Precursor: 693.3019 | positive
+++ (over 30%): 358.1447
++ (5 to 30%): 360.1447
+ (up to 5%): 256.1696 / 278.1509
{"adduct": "[2M+Na]+", "formula": "C18H25NO3S", "groups": "amide, sulfone, benzene ring", "smiles": "CS(=O)(=O)C1CCCC(NC(=O)C2CCCc3ccccc32)C1", "instrument": "Bruker timsTOF Pro 2", "collision_energy": "stepped 20/40/60 eV", "ccs": "258.4"}
